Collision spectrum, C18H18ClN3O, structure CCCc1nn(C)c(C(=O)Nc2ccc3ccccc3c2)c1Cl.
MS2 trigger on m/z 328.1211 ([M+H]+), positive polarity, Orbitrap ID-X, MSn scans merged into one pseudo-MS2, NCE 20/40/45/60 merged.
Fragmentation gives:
(41.0387 8%) <C3H5+>,(43.0543 8%) <C3H7+>,(48.9840 11%),(54.0338 5%),(60.9839 9%),(65.0385 5%),(75.9948 28%),(81.0447 5%) <C4H5N2+>,(87.9948 8%),(89.0385 8%),(93.0447 10%) <C5H5N2+>,(115.0058 10%) <C4H4ClN2+>,(115.0541 69%),(117.0213 98%) <C4H6ClN2+>,(128.0135 8%),(130.0292 5%) <C8H4NO+>,(142.0650 24%) <C10H8N+>,(159.0682 85%) <C7H12ClN2+>,(185.0476 72%) <C8H10ClN2O+>,(328.1208 100%) <C18H19ClN3O+>
